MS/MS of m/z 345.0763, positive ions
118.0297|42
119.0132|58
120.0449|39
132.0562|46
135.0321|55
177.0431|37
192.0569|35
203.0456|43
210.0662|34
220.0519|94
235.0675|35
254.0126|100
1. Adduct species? [M+H]+
2. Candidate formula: C16H13ClN4O3
3. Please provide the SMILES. COC(=O)c1ccc2c(=O)[nH]c(C(Cl)=Cc3cnn(C)c3)nc2c1
4. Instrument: Bruker timsTOF Pro 2
5. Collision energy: 60 eV
6. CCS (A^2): 181.5
